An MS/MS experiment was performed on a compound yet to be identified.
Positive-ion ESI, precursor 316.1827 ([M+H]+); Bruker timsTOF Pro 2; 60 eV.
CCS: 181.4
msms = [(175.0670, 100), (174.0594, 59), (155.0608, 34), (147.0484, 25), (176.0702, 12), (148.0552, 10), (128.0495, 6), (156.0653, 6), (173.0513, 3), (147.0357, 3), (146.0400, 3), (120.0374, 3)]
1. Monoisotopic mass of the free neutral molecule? 315.1747
2. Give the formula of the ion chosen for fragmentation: C18H23FN3O+
3. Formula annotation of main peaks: 175.0670 C10H8FN2+; 174.0594 C10H7FN2+; 155.0608 C10H7N2+; 147.0484 C9H6FN+; 128.0495 C9H6N+
4. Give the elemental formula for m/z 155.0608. C10H7N2+
5. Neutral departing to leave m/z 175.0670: C8H15NO
6. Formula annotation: C18H22FN3O
7. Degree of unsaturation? 9
8. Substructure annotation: amide, aniline nitrogen, benzene ring, pyridine, aryl fluoride
9. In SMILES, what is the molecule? CN(C(=O)CNc1ccnc2cc(F)ccc12)C1CCCCC1
